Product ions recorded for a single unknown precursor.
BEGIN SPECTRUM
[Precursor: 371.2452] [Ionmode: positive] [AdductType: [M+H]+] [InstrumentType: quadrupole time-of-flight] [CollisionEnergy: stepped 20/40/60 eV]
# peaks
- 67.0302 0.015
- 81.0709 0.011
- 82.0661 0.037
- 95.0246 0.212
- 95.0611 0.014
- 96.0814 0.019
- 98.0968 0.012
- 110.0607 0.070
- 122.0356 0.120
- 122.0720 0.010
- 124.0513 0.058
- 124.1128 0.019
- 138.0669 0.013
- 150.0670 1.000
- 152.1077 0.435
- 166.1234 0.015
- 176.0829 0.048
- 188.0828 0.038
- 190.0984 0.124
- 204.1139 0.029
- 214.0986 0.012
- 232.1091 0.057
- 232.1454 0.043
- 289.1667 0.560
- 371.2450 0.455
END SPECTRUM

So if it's [M+H]+, the molecule itself is 371.2452 - 1.0073 = 370.2379 Da.
formula_candidates=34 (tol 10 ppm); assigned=C21H30N4O2; error=+2.8 ppm; rdbe=9
Explained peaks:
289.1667 C15H21N4O2+, loss of C6H10
190.0984 C10H12N3O+, loss of C11H19NO
152.1077 C9H14NO+, loss of C12H17N3O
150.0670 C7H8N3O+, loss of C14H23NO
122.0356 C5H4N3O+, loss of C16H27NO
110.0607 C6H8NO+, loss of C15H23N3O
95.0246 C4H3N2O+, loss of C17H28N2O
Substructures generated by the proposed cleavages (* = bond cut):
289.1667 *Oc1cncc(N2CCC3C(CCC(=O)N3C3CC3)C2)n1
190.0984 *N(*)c1cncc(OC2CCCCC2)n1
110.0607 *CCC(=O)N(*)C1CC1
95.0246 *Oc1cncc(*)n1
Pretty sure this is O=C1CCC2CN(c3cncc(OC4CCCCC4)n3)CCC2N1C1CC1 - formula checks out as C21H30N4O2.
